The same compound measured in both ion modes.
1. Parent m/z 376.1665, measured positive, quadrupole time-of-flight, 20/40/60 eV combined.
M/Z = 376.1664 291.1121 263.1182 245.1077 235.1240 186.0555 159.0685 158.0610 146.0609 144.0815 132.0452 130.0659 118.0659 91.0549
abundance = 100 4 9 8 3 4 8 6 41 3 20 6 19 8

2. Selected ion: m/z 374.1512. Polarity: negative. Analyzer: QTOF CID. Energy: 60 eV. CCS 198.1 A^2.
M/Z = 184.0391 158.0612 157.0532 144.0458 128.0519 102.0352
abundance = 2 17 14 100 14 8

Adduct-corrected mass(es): 375.1592 from 376.1665 as [M+H]+, 375.1585 from 374.1512 as [M-H]-.
1. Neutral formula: C22H21N3O3
2. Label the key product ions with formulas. from the [M-H]- precursor, 158.0612 C10H8NO-; 157.0532 C10H7NO-; 144.0458 C9H6NO-; 128.0519 C9H6N-; 102.0352 C7H4N-
3. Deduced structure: c1ccc2c(=O)ccn(CC(=O)Nc3cccc(CN4CCCC4=O)c3)c2c1
4. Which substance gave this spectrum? 2-(4-oxo-1,4-dihydroquinolin-1-yl)-N-{3-[(2-oxopyrrolidin-1-yl)methyl]phenyl}acetamide
